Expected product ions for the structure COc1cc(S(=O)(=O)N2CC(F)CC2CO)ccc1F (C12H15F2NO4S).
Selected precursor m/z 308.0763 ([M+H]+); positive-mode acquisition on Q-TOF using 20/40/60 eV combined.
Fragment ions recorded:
308.0771 15 C12H16F2NO4S+
290.0661 70 C12H14F2NO3S+
270.0606 14
189.0020 77 C7H6FO3S+
153.0463 19 C4H11NO3S+
125.0401 100 C7H6FO+
110.0168 34 C6H3FO+
102.0720 27 C5H9FN+
97.0454 11
95.0295 64 C6H4F+
88.0564 9 C4H7FN+
82.0658 15 C5H8N+
80.0502 7
77.0391 30 C6H5+
75.0234 16 C6H3+
74.0161 6
